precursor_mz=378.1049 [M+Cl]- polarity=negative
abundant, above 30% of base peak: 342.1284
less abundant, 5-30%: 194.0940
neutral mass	343.1354
candidate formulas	C12H20F3N3O5 (0.0 ppm), C18H21N3O2S (+0.1 ppm), C9H23FN7O2PS (-0.2 ppm), C11H18FN9OS (+4.6 ppm); 29 CHNOPSFCl formulas within 5 ppm
formula	C18H21N3O2S
fragments	342.1284 C18H20N3O2S-
rdbe	10
smiles	CC(=O)N1CCC(C(=O)Nc2nc(-c3ccccc3C)cs2)CC1
instrument	Orbitrap ID-X, MSn scans merged into one pseudo-MS2
collision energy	stepped or merged NCE 15/20/40/60
